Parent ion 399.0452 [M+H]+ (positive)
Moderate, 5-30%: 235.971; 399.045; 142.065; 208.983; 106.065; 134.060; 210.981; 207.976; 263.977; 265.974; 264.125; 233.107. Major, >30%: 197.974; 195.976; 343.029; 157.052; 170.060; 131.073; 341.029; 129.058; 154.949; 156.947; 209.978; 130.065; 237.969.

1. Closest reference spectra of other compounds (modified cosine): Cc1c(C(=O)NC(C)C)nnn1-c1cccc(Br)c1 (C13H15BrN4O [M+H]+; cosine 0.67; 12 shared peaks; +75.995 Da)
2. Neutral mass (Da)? 398.0378
3. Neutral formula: C18H15BrN4O2
4. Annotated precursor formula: C18H16BrN4O2+
5. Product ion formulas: 263.977 C10H7BrN3O+, 154.949 C6H4Br+, 134.060 C8H8NO+, 131.073 C9H9N+, 130.065 C9H8N+, 129.058 C9H7N+, 106.065 C7H8N+
6. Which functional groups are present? amide, benzene ring, aryl bromide
7. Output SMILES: Cc1c(C(=O)Nc2ccc3c(c2)COC3)nnn1-c1cccc(Br)c1
8. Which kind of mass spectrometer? Bruker timsTOF Pro 2
9. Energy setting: 20/40/60 eV combined
10. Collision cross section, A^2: 193.5
